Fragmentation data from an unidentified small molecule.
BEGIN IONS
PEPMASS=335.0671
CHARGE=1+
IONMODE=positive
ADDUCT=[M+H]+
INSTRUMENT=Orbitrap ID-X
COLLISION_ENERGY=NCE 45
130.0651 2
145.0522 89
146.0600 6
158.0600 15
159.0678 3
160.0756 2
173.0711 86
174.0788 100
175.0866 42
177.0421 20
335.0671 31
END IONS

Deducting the [M+H]+ adduct from the precursor gives 335.0671 - 1.0073 = 334.0598 Da.
Mass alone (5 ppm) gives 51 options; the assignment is C13H13F3N2O3S, error -0.2 ppm, RDBE 7.
Fragment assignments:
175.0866 C10H11N2O+, loss of C3H3F3O2S
174.0788 C10H10N2O+, loss of C3H4F3O2S
173.0711 C10H9N2O+, loss of C3H5F3O2S
158.0600 C10H8NO+, loss of C3H6F3NO2S
146.0600 C9H8NO+, loss of C4H6F3NO2S
145.0522 C9H7NO+, loss of C4H7F3NO2S
Q: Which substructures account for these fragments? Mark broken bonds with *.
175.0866 *NCc1cncc(-c2ccco2)c1
174.0788 *NCc1cncc(-c2ccco2)c1
173.0711 *NCc1cncc(-c2ccco2)c1
158.0600 *Cc1cncc(-c2ccco2)c1
Correct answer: O=S(=O)(CCC(F)(F)F)NCc1cncc(-c2ccco2)c1 with formula C13H13F3N2O3S
